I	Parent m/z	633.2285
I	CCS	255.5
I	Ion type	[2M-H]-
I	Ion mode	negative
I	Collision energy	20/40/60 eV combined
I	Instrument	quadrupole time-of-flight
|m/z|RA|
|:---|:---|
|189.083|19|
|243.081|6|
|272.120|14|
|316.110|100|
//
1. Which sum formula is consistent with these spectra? C16H16FN3O3
2. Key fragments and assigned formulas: 272.120 C15H15FN3O-; 189.083 C11H10FN2-
3. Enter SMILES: Cc1cc(C)n(-c2ccc(C(=O)NC3(C(=O)O)CC3)cc2F)n1
